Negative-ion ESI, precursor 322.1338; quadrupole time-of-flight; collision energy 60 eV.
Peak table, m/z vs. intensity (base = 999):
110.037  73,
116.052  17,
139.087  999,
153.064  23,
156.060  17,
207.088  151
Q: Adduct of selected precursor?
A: [M-H]-
Q: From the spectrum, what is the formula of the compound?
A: C14H21N5O2S
Q: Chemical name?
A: N-(5-tert-butyl-1,3,4-thiadiazol-2-yl)-3-(cyclopropylmethyl)-4-oxoimidazolidine-1-carboxamide
Q: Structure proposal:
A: C1C(=O)N(CC2CC2)CN1C(=O)Nc1nnc(C(C)(C)C)s1
